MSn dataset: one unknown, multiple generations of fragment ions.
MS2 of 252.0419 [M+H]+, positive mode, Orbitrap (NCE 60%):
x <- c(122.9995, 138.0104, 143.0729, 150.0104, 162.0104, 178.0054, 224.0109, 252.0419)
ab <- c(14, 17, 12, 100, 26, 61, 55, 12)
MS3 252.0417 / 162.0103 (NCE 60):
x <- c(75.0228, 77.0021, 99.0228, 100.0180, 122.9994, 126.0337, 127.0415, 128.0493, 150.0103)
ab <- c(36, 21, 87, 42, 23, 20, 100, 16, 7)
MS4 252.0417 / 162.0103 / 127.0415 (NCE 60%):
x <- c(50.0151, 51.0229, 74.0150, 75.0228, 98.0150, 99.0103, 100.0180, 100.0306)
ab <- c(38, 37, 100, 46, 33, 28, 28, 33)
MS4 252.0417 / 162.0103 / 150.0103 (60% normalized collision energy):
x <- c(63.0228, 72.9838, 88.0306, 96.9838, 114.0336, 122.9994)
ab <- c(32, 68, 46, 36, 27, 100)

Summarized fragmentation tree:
C12H11ClNO3+, minus C3H6O3 gives C9H5ClN+, minus Cl gives C9H5N+
C12H11ClNO3+, minus C3H6O3 gives C9H5ClN+, minus C gives C8H5ClN+
1. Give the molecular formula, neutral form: C12H10ClNO3
2. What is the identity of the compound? 6-chloro-1-ethyl-4-oxo-1,4-dihydroquinoline-3-carboxylic acid
3. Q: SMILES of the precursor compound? c1cc2c(cc1Cl)c(=O)c(C(=O)O)cn2CC
